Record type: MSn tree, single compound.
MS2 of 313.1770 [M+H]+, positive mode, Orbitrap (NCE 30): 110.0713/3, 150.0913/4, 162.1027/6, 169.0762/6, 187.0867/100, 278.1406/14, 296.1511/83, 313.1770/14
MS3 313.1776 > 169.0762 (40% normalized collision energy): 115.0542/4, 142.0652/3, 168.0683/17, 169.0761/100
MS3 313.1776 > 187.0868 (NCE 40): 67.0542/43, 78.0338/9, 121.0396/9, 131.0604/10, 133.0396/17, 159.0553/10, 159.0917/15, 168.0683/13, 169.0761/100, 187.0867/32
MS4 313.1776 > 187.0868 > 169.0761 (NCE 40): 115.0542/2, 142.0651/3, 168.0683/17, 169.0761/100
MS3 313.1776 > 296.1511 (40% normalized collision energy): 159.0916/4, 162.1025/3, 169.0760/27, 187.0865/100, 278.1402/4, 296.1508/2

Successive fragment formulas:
C16H21N6O+ -(C5H12N4O)-> C11H9N2+
C16H21N6O+ -(C5H10N4)-> C11H11N2O+ -(H2O)-> C11H9N2+
C16H21N6O+ -(H3N)-> C16H18N5O+
{"formula": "C16H20N6O", "smiles": "NC(=O)c1cnccc1N1CCC(c2nnc3n2CCC3)CC1"}
